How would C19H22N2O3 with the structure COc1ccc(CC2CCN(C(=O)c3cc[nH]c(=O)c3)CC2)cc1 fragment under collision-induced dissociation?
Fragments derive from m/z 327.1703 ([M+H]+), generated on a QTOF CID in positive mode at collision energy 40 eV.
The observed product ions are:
s, >30%: 94.029 [C5H4NO+], 121.066 [C8H9O+], 122.024 [C6H4NO2+]
m, 5-30%: 96.045 [C5H6NO+], 96.081 [C6H10N+], 204.139 [C13H18NO+], 206.156 [C13H20NO+], 327.171 [C19H23N2O3+]
w, <5%: 78.034 [C5H4N+], 107.050 [C7H7O+], 124.041 [C6H6NO2+], 147.082 [C10H11O+], 159.082 [C11H11O+], 161.098 [C11H13O+], 187.112 [C13H15O+]
Ion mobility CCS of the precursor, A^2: 171.6
